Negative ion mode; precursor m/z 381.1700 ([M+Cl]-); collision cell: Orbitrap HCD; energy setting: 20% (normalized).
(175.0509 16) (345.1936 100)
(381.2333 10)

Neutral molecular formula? C18H26N4O3. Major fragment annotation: 345.1936 C18H25N4O3-; 175.0509 C9H7N2O2-. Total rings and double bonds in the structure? 8. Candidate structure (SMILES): CC(=O)Nc1cccc(NC(=O)N2CCCN(C(=O)C(C)C)CC2)c1.
